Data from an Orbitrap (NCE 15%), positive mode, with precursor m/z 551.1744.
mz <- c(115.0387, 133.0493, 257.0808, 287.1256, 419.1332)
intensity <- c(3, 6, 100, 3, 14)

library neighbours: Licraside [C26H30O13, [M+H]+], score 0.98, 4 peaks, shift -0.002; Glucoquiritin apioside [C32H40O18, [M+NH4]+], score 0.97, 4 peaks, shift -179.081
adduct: [M+H]+
candidate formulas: C15H32F2N2O17 (+0.4 ppm), C22H25F3N10S2 (+2.6 ppm), C26H30O13 (-2.8 ppm), C29H28F5O3P (-4.5 ppm); 321 CHNOPSFCl formulas within 5 ppm
formula: C26H30O13
precursor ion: C26H31O13+
fragments: 419.1332 C21H23O9+; 257.0808 C15H13O4+; 133.0493 C5H9O4+
neutral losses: C5H8O4 (an anhydropentose) to 419.1332
class: Phenylpropanoids and polyketides / Flavonoids
groups: ketone, phenol, alcohol, glycoside, benzene ring
smiles: O=C(C=Cc1ccc(OC2OC(CO)C(O)C(O)C2OC2OCC(O)(CO)C2O)cc1)c1ccc(O)cc1O
name: Isoliquiritin apioside
main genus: Glycyrrhiza
